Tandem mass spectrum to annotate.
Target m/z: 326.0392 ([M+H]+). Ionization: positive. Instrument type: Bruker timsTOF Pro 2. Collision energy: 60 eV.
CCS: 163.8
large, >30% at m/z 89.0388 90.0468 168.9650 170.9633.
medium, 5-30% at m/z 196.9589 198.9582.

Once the [M+H]+ adduct is accounted for, M = 326.0392 - 1.0073 = 325.0319 Da.
Allowing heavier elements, C14H16BrNO3 fits at +1.7 ppm (RDBE 7).
With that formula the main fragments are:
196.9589 C8H6BrO+, loss of C6H11NO2
168.9650 C7H6Br+, loss of C7H11NO3
90.0468 C7H6+, loss of C7H11BrNO3
89.0388 C7H5+, loss of C7H12BrNO3
Substructures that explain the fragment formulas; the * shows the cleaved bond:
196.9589 *C(=O)c1ccc(C)cc1Br
168.9650 *c1ccc(C)cc1Br
90.0468 *c1ccc(C)cc1*
89.0388 *c1ccc(C)cc1*
What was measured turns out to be Cc1ccc(C(=O)N(C)C2CC(C(=O)O)C2)c(Br)c1, i.e. C14H16BrNO3.
